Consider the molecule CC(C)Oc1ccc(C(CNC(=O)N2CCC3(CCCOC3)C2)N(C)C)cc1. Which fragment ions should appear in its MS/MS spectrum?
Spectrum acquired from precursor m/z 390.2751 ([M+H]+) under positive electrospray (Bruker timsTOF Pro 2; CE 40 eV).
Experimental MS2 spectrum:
# ProductMz | rel. int. | label
79.0550 | 4 | C6H7+
81.0709 | 4 | C6H9+
95.0864 | 3 | C7H11+
105.0705 | 3 | C8H9+
107.0864 | 7 | C8H11+
114.0557 | 20 | 
122.0971 | 3 | C8H12N+
124.0761 | 2 | C7H10NO+
125.0969 | 5 | C8H13O+
138.0922 | 43 | C8H12NO+
140.1076 | 6 | C8H14NO+
142.1235 | 4 | C8H16NO+
150.0920 | 17 | C9H12NO+
168.1027 | 100 | C9H14NO2+
345.2178 | 9 | C20H29N2O3+
